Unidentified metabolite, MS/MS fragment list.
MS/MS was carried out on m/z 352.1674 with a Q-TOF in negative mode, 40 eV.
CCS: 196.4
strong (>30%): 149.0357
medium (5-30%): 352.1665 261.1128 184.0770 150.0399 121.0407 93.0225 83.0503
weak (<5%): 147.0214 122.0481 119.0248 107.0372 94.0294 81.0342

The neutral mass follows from [M-H]- as 352.1674 + 1.0073 = 353.1747 Da.
Within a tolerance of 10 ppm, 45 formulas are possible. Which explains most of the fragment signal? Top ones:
C13H23N9OS +0.1 ppm, 97%
C17H24FN3O4 -1.2 ppm, 97%
C20H23N3O3 +2.1 ppm, 96%
Tie-break: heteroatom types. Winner C20H23N3O3 (+2.1 ppm, RDBE 11); runner-up C13H23N9OS needs more element kinds.
Which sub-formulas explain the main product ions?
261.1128 C13H15N3O3-, loss of C7H7
184.0770 C12H10NO-, loss of C8H12N2O2
149.0357 C7H5N2O2-, loss of C13H17NO
121.0407 C6H5N2O-, loss of C14H17NO2
93.0225 C5H3NO-, loss of C15H19N2O2
83.0503 C5H7O-, loss of C15H15N3O2
81.0342 C5H5O-, loss of C15H17N3O2
With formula C20H23N3O3, the structure that explains the spectrum is CN1C(=O)CCCC1C(=O)NCc1ccnc(OCc2ccccc2)c1.
